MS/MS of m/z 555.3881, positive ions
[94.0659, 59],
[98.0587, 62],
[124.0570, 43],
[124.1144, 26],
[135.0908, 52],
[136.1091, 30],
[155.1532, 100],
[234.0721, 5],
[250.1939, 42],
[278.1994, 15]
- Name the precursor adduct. [2M+H]+
- From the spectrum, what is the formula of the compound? C14H23N5O
- Note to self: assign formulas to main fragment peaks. 155.1532 C9H19N2+; 98.0587 C5H8NO+; 94.0659 C6H8N+
- Inferred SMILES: CN1CCCC2CN(C(=O)Cc3cnnn3C)CCC21
- Instrument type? Bruker timsTOF Pro 2
- Which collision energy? 60 eV
- Collision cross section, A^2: 247.5
